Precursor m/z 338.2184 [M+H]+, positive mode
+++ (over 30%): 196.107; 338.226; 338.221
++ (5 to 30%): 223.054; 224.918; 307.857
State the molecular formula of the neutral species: C16H27N5O3
Top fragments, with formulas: 196.107 C9H14N3O2+
Elucidated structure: Cc1noc(C2CN(CCC(=O)N3CCN(C)CC3)CC(C)O2)n1
Instrument: Bruker timsTOF Pro 2
Which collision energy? 20 eV
Collision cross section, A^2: 189.3
